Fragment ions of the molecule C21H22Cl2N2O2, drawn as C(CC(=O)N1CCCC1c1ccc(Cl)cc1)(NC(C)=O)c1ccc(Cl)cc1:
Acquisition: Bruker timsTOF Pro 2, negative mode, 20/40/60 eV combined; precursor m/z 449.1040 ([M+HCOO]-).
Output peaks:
110.0607 6 C6H8NO-
165.0118 8 C9H6ClO-
194.0370 20 C10H9ClNO-
222.0690 30 C12H13ClNO-
232.0526 5 C13H11ClNO-
344.0607 48 C19H16Cl2NO-
403.0980 100 C21H21Cl2N2O2-
